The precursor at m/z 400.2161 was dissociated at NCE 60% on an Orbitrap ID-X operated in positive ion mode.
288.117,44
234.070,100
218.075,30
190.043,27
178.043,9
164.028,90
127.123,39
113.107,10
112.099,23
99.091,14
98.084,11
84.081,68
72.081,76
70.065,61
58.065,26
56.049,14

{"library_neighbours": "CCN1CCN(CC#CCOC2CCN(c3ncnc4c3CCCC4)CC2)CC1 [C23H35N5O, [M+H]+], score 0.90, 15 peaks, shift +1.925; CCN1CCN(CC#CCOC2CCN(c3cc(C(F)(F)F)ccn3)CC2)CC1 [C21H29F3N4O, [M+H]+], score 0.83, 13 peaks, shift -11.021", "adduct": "[M+H]+", "neutral_mass": "399.2093", "candidate_formulas": "C21H29N5OS (-1.1 ppm), C17H32ClF2N3O3 (-3.0 ppm), C17H31F2NO7 (+4.9 ppm); 32 CHNOPSFCl formulas within 5 ppm", "formula": "C21H29N5OS", "diagnostic_ions": "84.081 = tetrahydropyridinium (piperidine type)", "groups": "tertiary amine, pyridine, piperidine, piperazine, thiazole, alkyne", "smiles": "CCN1CCN(CC#CCOC2CCN(c3nc4cnccc4s3)CC2)CC1"}
